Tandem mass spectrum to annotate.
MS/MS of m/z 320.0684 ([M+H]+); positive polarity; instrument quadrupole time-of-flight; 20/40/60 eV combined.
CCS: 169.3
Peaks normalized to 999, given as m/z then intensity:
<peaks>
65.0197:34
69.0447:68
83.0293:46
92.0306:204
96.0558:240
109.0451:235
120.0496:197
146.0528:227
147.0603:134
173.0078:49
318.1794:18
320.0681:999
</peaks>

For [M+H]+ the neutral molecule weighs 320.0684 - 1.0073 = 319.0611.
Mass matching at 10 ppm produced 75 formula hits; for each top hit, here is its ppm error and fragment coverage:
C11H11F2N3O6 -1.5 ppm, 99%
C10H6F5N7 +2.0 ppm, 99%
C12H12F3N3O2S +2.8 ppm, 99%
Candidates C12H12F3N3O2S and C10H6F5N7 explain the spectrum equally; C12H12F3N3O2S is correct (+2.8 ppm, RDBE 7).
My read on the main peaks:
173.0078 C7H6FO2S+, loss of C5H7F2N3
146.0528 C5H6F2N3+, loss of C7H7FO2S
109.0451 C7H6F+, loss of C5H7F2N3O2S; fluorobenzyl
96.0558 C4H6N3+, loss of C8H7F3O2S
69.0447 C3H5N2+, loss of C9H8F3NO2S
65.0197 C2H3F2+, loss of C10H10FN3O2S
Spectrum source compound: Cc1cc(F)ccc1S(=O)(=O)Nc1cnn(CC(F)F)c1, C12H12F3N3O2S.
